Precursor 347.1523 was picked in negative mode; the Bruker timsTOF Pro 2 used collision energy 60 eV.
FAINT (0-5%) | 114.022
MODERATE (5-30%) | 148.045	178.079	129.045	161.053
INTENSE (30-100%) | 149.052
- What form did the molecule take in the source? [M-H]-
- Elemental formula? C17H21FN4O3
- Major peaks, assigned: 178.079 C9H9FN3-, 149.052 C8H6FN2-, 148.045 C8H5FN2-
- Unsaturation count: 9
- Annotated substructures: amide, lactam, alcohol, benzene ring, imidazole, aryl fluoride
- SMILES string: O=C(CN1CCCCC(O)C1=O)NCCc1nc2cc(F)ccc2[nH]1
